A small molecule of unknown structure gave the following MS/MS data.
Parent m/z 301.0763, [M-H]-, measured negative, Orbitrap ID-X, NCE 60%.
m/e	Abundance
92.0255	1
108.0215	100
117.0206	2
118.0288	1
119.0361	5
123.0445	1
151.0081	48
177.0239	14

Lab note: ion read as [M-H]-, so M = 301.0763 + 1.0073 = 302.0836 Da.
Mass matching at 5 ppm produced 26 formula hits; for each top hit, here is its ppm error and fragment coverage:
C14H14N4O2S -0.6 ppm, 100%
C9H15ClN8S +2.3 ppm, 100%
C11H12F2N4O4 +3.0 ppm, 100%
C11H15FN4O3S -4.3 ppm, 100%
The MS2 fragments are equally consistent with C14H14N4O2S and with C9H15ClN8S; C14H14N4O2S is the formula (-0.6 ppm, RDBE 10).
Major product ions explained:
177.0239 C7H5N4S-, loss of C7H8O2
151.0081 C5H3N4S-, loss of C9H10O2
119.0361 C5H3N4-, loss of C9H10O2S
108.0215 C6H4O2-, loss of C8H9N4S
These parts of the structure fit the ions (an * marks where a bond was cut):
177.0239 *CCSc1ncnc2nc[nH]c12
151.0081 *Sc1ncnc2nc[nH]c12
119.0361 *c1ncnc2nc[nH]c12
108.0215 *Oc1ccc(O*)cc1
The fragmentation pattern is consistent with COc1ccc(OCCSc2ncnc3nc[nH]c23)cc1, formula C14H14N4O2S.
Is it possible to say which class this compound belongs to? Organoheterocyclic compounds > Imidazopyrimidines
